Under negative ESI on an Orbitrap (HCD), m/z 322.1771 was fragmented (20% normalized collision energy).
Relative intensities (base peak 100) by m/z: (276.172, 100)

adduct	[M+HCOO]-
formula	C15H23N3O2
groups	amide, alcohol, long alkyl chain
smiles	Cc1nnccc1C(=O)NC1(CO)CCCCCCC1
